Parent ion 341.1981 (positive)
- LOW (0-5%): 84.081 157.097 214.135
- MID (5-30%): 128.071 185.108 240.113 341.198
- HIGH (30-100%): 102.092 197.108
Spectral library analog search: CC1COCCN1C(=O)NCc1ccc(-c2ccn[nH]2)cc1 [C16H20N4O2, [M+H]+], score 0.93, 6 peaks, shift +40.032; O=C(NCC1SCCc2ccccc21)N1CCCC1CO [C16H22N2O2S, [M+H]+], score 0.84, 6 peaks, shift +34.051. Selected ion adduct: [M+H]+. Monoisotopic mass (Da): 340.1899. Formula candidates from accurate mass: C19H24N4O2 (+2.6 ppm), C13H29ClN4O4 (+9.1 ppm), C9H28N10S2 (-9.3 ppm), C12H29N4O5P (+9.6 ppm); 37 CHNOPSFCl formulas within 10 ppm. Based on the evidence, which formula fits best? C19H24N4O2. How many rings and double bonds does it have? 10. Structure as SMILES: O=C(NCc1ccc(-n2ccc(C3CC3)n2)cc1)N1CCCC1CO. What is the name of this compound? N-{[4-(3-cyclopropyl-1H-pyrazol-1-yl)phenyl]methyl}-2-(hydroxymethyl)pyrrolidine-1-carboxamide. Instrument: Bruker timsTOF Pro 2. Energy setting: 20 eV. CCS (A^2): 177.0.
